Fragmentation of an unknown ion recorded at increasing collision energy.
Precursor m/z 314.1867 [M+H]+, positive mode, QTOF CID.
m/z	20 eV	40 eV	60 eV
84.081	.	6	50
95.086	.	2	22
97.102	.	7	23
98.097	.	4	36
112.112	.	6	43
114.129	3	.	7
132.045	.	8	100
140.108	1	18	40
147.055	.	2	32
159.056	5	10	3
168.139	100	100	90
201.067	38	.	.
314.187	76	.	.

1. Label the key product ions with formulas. 201.067 C11H9N2O2+; 168.139 C10H18NO+; 159.056 C9H7N2O+; 147.055 C8H7N2O+; 140.108 C8H14NO+; 112.112 C7H14N+; 98.097 C6H12N+; 97.102 C7H13+
2. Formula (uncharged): C18H23N3O2
3. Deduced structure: c12ccccc1c(=O)cnn2CCC(=O)N1CCCC(C)CC1
4. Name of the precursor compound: 1-[3-(4-methylazepan-1-yl)-3-oxopropyl]-1,4-dihydrocinnolin-4-one
